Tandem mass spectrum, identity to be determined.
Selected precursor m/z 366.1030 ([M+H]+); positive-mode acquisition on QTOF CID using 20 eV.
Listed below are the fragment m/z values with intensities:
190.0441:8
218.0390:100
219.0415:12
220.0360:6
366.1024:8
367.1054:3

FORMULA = C18H15N5O2S
NAME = 3-(2-methoxyphenyl)-5-{[(4-phenyl-4H-1,2,4-triazol-3-yl)sulfanyl]methyl}-1,2,4-oxadiazole
SMILES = COc1ccccc1-c1noc(CSc2nncn2-c2ccccc2)n1
